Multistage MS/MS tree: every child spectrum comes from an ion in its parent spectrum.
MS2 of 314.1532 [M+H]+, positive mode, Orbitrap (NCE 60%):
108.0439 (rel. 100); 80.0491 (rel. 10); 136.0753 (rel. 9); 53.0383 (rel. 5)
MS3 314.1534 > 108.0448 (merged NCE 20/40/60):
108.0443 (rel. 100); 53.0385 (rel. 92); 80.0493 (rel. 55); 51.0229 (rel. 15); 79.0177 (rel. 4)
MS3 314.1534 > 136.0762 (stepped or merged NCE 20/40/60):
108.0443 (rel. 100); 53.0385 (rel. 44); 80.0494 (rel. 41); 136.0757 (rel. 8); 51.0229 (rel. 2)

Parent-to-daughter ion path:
C14H24N3O3S+ -(C8H18N2O2S)-> C6H6NO+
C14H24N3O3S+ -(C6H14N2O2S)-> C8H10NO+
1. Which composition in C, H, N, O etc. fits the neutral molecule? C14H23N3O3S
2. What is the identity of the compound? 1-(ETHANESULFONYL)-4-[(6-ETHOXYPYRIDIN-3-YL)METHYL]PIPERAZINE
3. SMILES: CCOc1ccc(CN2CCN(S(=O)(=O)CC)CC2)cn1
